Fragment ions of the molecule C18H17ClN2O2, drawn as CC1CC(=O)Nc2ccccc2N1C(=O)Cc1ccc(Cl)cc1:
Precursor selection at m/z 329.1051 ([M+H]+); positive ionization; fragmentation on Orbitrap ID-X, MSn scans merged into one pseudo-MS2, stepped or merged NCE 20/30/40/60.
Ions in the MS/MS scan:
30-100%: 119.0603 [C7H7N2+]; 243.0684 [C14H12ClN2+]; 287.0947 [C16H16ClN2O+]; 329.1048 [C18H18ClN2O2+]
5-30%: 69.0334 [C4H5O+]; 125.0152 [C7H6Cl+]; 131.0603 [C8H7N2+]; 146.0838 [C9H10N2+]; 147.0552 [C8H7N2O+]; 147.0916 [C9H11N2+]; 175.0866 [C10H11N2O+]; 311.0946 [C18H16ClN2O+]
